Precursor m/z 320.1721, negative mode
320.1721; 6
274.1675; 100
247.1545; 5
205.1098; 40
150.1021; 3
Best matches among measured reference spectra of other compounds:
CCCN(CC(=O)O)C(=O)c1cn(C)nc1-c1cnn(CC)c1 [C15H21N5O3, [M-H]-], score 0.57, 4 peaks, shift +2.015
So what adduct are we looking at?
[M+HCOO]-
Neutral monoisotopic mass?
275.1746
Candidate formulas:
C14H29NS2 (-0.9 ppm), C9H21F4N5 (+2.1 ppm), C14H21N5O (-2.6 ppm), C13H26ClN3O (-9.2 ppm); 8 CHNOPSFCl formulas within 10 ppm
Composition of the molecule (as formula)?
C14H21N5O
Identify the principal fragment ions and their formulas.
274.1675 C14H20N5O-; 247.1545 C13H19N4O-; 205.1098 C10H13N4O-
What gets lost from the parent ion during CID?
CH2O2 (formic acid from the adduct) to 274.1675
Write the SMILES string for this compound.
CC(C)(C#N)CNC(=O)NCC1CCc2nccn2C1
Give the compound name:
3-(2-cyano-2,2-dimethylethyl)-1-({5H,6H,7H,8H-imidazo[1,2-a]pyridin-6-yl}methyl)urea
Instrument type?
Bruker timsTOF Pro 2
Collision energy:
20 eV
Collision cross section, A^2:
180.4
